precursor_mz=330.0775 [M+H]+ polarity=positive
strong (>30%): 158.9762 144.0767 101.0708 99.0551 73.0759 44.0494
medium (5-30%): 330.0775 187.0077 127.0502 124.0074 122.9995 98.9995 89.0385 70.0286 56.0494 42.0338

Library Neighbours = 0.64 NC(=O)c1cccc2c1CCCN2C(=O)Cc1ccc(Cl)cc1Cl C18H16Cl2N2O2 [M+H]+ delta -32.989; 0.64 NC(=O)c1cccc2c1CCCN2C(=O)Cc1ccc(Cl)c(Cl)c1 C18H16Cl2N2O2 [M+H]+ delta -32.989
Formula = C14H17Cl2N3O2
Precursor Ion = C14H18Cl2N3O2+
Fragments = 158.9762 C7H5Cl2+; 144.0767 C5H10N3O2+; 99.0551 C4H7N2O+; 73.0759 C3H9N2+; 44.0494 C2H6N+
Groups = lactam; urea; benzene ring; piperazine; aryl chloride
Smiles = CC(Cc1ccc(Cl)cc1Cl)NC(=O)N1CCNC(=O)C1
Name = N-[1-(2,4-dichlorophenyl)propan-2-yl]-3-oxopiperazine-1-carboxamide
Instrument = Orbitrap ID-X, MSn scans merged into one pseudo-MS2
Collision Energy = merged NCE 20/30/40/60
